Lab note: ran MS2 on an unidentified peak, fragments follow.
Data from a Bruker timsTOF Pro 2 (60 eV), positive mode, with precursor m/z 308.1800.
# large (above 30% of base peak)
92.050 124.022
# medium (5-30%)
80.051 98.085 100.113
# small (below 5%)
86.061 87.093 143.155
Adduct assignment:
[M+H]+
What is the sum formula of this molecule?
C16H25N3OS
Predicted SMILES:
C(C)(C)C1CN(C)CCN1C(=O)CSCc1cccnc1
